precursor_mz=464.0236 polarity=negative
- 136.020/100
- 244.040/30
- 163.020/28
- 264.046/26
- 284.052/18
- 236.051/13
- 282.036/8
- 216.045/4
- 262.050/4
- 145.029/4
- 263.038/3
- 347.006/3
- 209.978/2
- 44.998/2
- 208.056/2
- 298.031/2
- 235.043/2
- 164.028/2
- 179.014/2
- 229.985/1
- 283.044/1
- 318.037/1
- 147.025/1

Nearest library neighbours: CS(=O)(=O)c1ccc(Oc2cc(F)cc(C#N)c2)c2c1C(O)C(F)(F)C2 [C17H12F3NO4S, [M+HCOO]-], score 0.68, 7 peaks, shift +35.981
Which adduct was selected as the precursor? [M+HCOO]-
Which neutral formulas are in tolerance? C17H10F5NO4S (+0.8 ppm), C12H15ClFNO12 (-3.1 ppm), C9H10Cl2F3N9O3 (+4.3 ppm); 129 CHNOPSFCl formulas within 5 ppm
Chemical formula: C17H10F5NO4S
Peak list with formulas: 284.052 C16H8F2NO2-, 282.036 C16H6F2NO2-, 163.020 C9H4FO2-, 136.020 C7H3FNO-
Assigned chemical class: Ethers
Best-matching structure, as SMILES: FC1(F)Cc2c(Oc3cc(F)cc(C#N)c3)ccc(S(=O)(=O)C(F)F)c2C1O
Assigned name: (Rac)-PT2399
MS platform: Orbitrap ID-X
Energy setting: 60% (normalized)
